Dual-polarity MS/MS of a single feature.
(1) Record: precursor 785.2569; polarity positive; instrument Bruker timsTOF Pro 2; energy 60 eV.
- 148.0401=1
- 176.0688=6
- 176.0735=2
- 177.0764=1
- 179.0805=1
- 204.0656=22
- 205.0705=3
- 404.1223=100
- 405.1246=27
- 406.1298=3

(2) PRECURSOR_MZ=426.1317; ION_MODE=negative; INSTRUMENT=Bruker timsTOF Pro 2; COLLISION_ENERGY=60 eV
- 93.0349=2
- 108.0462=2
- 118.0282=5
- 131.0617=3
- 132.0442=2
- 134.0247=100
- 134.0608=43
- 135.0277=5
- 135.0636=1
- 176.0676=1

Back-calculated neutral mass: 381.1338 from 785.2569 as [2M+Na]+, 381.1335 from 426.1317 as [M+HCOO]-.
formula: C20H19N3O5
fragments: from the [M+HCOO]- precursor, 134.0608 C8H8NO-, 134.0247 C7H4NO2-, 118.0282 C7H4NO-
name: 4-[4-(2-oxo-2,3-dihydro-1,3-benzoxazol-3-yl)butanoyl]-3,4-dihydro-2H-1,4-benzoxazine-2-carboxamide
smiles: NC(=O)C1CN(C(=O)CCCn2c(=O)oc3ccccc32)c2ccccc2O1
